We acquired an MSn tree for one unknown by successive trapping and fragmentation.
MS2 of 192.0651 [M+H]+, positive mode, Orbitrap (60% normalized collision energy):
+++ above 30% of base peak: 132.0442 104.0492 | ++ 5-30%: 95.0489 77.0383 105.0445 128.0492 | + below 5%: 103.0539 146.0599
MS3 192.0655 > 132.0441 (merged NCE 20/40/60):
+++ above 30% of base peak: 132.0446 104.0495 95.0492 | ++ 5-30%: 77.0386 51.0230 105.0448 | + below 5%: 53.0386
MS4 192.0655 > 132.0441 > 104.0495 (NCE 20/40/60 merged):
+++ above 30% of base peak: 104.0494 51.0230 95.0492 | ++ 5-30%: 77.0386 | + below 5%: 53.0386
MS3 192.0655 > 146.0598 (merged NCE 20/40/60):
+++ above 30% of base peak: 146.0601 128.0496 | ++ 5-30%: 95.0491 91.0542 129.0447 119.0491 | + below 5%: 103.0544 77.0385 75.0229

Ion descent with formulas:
C10H10NO3+ -(C2H4O2)-> C8H6NO+ -(CO)-> C7H6N+
C10H10NO3+ -(CH2O2)-> C9H8NO+
FORMULA: C10H9NO3
SMILES: O=C1NC(CC(=O)O)c2ccccc21
